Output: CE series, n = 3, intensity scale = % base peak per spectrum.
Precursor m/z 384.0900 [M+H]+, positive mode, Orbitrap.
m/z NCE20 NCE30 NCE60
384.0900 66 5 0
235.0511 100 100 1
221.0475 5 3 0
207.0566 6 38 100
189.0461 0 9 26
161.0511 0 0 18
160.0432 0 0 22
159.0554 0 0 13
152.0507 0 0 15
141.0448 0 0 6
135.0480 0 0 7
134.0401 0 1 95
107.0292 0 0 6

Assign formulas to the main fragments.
235.0511 C14H7N2O2+; 189.0461 C10H6FN2O+; 161.0511 C9H6FN2+; 160.0432 C9H5FN2+
So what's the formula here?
C20H15ClFN3O2
Assigned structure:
O=C(c1nn(-c2ccc(F)cc2)ccc1=O)N1CCCc2cc(Cl)ccc21
